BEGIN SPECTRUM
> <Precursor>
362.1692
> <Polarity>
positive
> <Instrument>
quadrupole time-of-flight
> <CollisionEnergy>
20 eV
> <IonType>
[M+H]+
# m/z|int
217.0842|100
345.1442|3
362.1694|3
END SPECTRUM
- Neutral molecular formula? C16H22F3N3O3
- Which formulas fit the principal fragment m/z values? 345.1442 C16H20F3N2O3+; 217.0842 C11H12F3O+
- Connectivity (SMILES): Cc1cc(CN(C)C(C)C(=O)NC(N)=O)cc(C)c1OCC(F)(F)F
